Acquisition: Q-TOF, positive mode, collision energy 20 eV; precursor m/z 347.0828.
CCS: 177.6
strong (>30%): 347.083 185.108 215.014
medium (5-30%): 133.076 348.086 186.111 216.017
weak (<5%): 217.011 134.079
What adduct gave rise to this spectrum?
[M+H]+
Formula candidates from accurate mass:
C13H19N2O5PS (+0.9 ppm), C17H16Cl2N4 (+0.9 ppm), C17H15ClF4O (+2.2 ppm), C12H16ClFN6OS (-6.8 ppm), C11H23ClN2O4S2 (-9.4 ppm); 112 CHNOPSFCl formulas within 10 ppm
Chemical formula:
C17H16Cl2N4
Inferred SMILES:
C1CC(c2nc3ccccc3n2C)N(c2ncc(Cl)cc2Cl)C1
Name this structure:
2-[1-(3,5-dichloropyridin-2-yl)pyrrolidin-2-yl]-1-methyl-1H-1,3-benzodiazole
